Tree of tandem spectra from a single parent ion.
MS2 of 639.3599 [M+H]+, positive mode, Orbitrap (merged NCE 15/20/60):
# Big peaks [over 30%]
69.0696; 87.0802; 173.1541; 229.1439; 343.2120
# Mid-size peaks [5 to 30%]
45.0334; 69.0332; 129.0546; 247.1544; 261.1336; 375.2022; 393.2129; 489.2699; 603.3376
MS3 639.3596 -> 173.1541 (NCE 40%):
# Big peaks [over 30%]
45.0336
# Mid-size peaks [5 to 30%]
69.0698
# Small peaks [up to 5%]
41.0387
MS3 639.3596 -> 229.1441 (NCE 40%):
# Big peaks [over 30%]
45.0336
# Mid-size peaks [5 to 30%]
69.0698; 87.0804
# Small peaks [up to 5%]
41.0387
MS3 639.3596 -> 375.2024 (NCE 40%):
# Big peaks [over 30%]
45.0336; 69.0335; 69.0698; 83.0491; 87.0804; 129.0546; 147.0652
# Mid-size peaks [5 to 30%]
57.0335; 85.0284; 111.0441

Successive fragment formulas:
C30H55O14+ -(C20H34O12)-> C10H21O2+
C30H55O14+ -(C18H34O10)-> C12H21O4+
C30H55O14+ -(C12H24O6)-> C18H31O8+
1. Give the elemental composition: C30H54O14
2. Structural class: Peptidomimetics / Depsipeptides
3. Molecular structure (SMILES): C(=O)(OC(C(=O)OC(C(=O)OC(C(=O)OCC(O)C(O)C(O)C(O)CO)C(C)CC)C(C)CC)C(C)CC)C(O)C(C)CC
